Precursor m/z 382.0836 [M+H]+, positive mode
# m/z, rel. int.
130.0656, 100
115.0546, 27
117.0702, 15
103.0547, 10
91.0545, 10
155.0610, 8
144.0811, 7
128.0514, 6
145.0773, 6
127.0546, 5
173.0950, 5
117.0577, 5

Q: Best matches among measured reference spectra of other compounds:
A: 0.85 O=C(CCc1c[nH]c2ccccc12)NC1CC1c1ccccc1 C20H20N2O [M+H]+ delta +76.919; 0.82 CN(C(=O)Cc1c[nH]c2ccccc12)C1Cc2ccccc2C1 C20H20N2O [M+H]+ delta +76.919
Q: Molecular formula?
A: C17H14F3N3O2S
Q: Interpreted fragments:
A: 91.0545 C7H7+
Q: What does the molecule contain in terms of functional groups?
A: sulfonamide; benzene ring; pyrazole; trifluoromethyl
Q: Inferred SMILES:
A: Cc1ccccc1-c1cc(NS(=O)(=O)c2ccccc2C(F)(F)F)[nH]n1
Q: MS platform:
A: Bruker timsTOF Pro 2
Q: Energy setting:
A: 60 eV
Q: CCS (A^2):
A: 183.1
